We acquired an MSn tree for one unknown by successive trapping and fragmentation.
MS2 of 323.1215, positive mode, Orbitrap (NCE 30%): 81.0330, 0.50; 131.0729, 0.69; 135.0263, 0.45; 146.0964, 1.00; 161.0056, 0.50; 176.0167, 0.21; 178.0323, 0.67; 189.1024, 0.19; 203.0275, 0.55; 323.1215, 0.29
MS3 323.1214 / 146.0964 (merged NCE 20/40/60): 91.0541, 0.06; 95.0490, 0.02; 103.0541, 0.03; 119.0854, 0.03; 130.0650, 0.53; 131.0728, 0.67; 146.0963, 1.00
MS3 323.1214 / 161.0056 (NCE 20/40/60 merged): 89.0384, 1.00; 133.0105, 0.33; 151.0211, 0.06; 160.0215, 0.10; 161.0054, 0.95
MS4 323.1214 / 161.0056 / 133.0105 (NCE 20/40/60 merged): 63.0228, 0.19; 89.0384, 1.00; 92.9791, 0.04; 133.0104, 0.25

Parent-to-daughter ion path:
C19H19N2OS+, minus C9H7NOS gives C10H12N+
C19H19N2OS+, minus C10H14N2 gives C9H5OS+, minus CO gives C8H5S+
ADDUCT	[M+H]+
FORMULA	C19H18N2OS
SMILES	Cc1cc(C)c(C=NNC(=O)c2csc3ccccc23)c(C)c1
